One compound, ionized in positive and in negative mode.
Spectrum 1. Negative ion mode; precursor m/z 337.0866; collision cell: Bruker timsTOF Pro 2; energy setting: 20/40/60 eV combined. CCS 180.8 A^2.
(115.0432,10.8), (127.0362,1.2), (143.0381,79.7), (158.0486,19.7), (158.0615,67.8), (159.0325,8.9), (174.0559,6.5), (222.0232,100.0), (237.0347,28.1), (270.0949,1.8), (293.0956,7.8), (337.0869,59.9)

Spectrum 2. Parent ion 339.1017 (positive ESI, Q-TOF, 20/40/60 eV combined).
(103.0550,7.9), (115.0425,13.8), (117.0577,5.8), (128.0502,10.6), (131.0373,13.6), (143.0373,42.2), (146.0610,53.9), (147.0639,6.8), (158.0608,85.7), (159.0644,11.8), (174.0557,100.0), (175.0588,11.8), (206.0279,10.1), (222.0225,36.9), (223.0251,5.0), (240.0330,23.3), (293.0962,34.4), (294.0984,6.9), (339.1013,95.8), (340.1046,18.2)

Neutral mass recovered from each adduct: 338.0939 from 337.0866 as [M-H]-, 338.0944 from 339.1017 as [M+H]+.
Q: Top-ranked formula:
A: C15H18N2O5S
Q: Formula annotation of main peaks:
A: from the [M-H]- precursor, 293.0956 C14H17N2O3S-; 237.0347 C10H9N2O3S-; 222.0232 C10H8NO3S-; 158.0615 C10H8NO-; 115.0432 C8H5N-
Q: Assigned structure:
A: CCCC(NS(=O)(=O)c1ccc(OC)c2cccnc12)C(=O)O
